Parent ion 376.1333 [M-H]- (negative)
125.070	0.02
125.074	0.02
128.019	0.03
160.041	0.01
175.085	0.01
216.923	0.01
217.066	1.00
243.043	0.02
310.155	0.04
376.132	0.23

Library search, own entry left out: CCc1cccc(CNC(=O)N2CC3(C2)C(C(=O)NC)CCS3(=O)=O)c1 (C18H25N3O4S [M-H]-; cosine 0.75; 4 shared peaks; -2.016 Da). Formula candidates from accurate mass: C18H23N3O4S (-0.9 ppm), C19H16FN7O (+1.4 ppm), C12H29Cl2N5O2S (-3.5 ppm), C15H30ClF2NOS2 (-5.2 ppm), C14H25ClN5O3P (+5.9 ppm); 99 CHNOPSFCl formulas within 10 ppm. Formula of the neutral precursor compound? C18H23N3O4S. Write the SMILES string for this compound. C(=O)(NC)C1CCS(=O)(=O)C12CN(C(=O)NC1Cc3ccccc3C1)C2. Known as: N2-(2,3-dihydro-1H-inden-2-yl)-N8-methyl-5,5-dioxo-5lambda6-thia-2-azaspiro[3.4]octane-2,8-dicarboxamide. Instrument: Bruker timsTOF Pro 2. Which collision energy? 20 eV. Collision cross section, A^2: 189.7.
